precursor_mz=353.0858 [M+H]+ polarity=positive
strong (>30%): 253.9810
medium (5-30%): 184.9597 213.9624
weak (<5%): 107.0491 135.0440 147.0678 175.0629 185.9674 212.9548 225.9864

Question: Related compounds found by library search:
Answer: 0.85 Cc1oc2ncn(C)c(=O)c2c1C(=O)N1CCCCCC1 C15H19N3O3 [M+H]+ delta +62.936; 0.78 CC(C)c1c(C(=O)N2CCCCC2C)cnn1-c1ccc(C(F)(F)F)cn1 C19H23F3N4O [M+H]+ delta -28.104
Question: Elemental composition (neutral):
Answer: C16H21BrN2O2
Question: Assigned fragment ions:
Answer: 253.9810 C10H9BrNO2+; 213.9624 C8H7BrO2+; 184.9597 C7H6BrO+
Question: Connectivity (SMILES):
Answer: COc1cc(CNC2CCCCC2)cc(Br)c1OCC#N
Question: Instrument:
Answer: Orbitrap ID-X
Question: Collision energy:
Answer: 30% (normalized)
